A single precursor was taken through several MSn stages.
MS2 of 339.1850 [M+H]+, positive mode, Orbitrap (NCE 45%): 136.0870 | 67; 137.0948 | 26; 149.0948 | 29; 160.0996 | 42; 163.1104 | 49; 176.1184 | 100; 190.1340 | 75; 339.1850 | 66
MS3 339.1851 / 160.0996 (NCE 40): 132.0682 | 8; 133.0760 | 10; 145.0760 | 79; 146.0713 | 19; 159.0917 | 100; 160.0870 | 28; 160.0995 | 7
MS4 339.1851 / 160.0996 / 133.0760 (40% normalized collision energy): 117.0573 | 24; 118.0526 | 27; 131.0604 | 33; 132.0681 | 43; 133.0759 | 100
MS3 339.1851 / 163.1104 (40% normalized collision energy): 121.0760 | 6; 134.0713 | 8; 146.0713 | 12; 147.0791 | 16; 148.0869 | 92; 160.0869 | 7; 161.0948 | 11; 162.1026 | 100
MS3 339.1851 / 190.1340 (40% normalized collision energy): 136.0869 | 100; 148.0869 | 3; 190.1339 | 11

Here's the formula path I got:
C16H27N4O2S+, minus C6H15N2O2S gives C10H12N2+, minus C2H3 gives C8H9N2+
C16H27N4O2S+, minus C7H14NO2S gives C9H13N3+
C16H27N4O2S+, minus C5H11NO2S gives C11H16N3+
{"formula": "C16H26N4O2S", "smiles": "Cc1ncnc(N2CCC(S(=O)(=O)N3CCCCC3)CC2)c1C"}
